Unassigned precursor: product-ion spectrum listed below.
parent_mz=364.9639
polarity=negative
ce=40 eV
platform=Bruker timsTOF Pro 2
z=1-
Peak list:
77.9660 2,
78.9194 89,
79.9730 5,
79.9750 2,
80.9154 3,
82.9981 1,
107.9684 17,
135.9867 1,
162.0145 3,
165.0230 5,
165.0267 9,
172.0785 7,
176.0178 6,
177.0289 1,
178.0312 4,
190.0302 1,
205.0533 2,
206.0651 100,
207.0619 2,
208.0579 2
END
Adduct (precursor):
[M-H]-
What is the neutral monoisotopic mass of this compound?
365.9707
What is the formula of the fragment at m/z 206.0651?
C11H12NOS-
Which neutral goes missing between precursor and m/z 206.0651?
BrH2NO2S
Motif-indicating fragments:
78.9194 = bromide
Assigned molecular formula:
C11H15BrN2O3S2
Functional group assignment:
amide; sulfonamide; thiophene; aryl bromide
Give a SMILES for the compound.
C=C(C)CN(CC)C(=O)c1cc(S(N)(=O)=O)c(Br)s1
Identity:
5-bromo-N-ethyl-N-(2-methylprop-2-en-1-yl)-4-sulfamoylthiophene-2-carboxamide
